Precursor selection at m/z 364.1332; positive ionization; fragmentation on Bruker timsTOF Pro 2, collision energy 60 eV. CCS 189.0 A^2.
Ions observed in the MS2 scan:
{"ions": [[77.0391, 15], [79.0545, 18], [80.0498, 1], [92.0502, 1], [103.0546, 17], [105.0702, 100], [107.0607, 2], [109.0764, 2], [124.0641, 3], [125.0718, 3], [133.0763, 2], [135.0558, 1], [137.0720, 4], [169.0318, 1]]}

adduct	[M+H]+
formula	C17H21N3O4S
smiles	Cc1ccc(NC(=O)CN(C)S(=O)(=O)c2ccc(C)c(C)c2)c(O)n1
name	N-(2-hydroxy-6-methylpyridin-3-yl)-2-(N-methyl-3,4-dimethylbenzenesulfonamido)acetamide
